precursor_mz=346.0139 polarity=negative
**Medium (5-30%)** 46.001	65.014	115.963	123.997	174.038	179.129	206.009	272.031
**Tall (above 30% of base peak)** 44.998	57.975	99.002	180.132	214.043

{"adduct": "[M-H]-", "formula": "C15H13N3OS3", "instrument": "Orbitrap ID-X", "collision_energy": "60% (normalized)"}
